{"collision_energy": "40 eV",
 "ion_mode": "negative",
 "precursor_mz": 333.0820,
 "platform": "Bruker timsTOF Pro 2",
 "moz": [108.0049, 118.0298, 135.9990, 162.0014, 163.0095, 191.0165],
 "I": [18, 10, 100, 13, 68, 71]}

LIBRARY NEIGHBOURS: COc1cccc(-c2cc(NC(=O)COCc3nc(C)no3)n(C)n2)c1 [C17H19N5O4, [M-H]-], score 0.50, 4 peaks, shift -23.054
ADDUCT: [M-H]-
NEUTRAL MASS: 334.0888
FORMULA: C18H14N4OS
FRAGMENTS: 191.0165 C8H5N3OS-
GROUPS: phenol; thioether; benzene ring; pyridine
SMILES: Oc1ccccc1-c1nnc(SCc2ccc3ncccc3c2)[nH]1
